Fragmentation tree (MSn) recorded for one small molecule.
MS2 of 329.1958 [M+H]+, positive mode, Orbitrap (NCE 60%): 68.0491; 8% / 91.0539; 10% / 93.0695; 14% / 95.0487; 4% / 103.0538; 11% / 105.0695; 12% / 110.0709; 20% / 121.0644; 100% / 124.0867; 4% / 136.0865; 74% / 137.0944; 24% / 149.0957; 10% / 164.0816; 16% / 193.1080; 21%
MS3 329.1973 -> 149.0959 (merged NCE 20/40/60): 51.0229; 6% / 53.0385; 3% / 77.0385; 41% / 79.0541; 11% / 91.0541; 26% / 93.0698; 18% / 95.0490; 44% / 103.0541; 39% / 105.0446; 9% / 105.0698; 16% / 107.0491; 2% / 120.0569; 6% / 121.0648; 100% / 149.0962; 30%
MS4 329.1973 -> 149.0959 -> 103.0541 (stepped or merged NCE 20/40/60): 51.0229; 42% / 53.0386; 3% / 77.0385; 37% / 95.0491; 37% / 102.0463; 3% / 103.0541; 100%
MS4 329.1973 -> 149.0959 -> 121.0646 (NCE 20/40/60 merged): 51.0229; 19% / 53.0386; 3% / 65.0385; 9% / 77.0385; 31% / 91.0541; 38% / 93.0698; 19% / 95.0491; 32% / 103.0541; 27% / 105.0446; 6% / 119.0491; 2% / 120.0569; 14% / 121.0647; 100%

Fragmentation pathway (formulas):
C18H25N4O2+ -(C8H12N4O)-> C10H13O+ -(C2H6O)-> C8H7+
C18H25N4O2+ -(C8H12N4O)-> C10H13O+ -(C2H4)-> C8H9O+
Formula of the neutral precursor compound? C18H24N4O2. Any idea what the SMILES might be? CCOc1ccccc1CCNC(=O)C1CCc2nc(C)nn2C1.
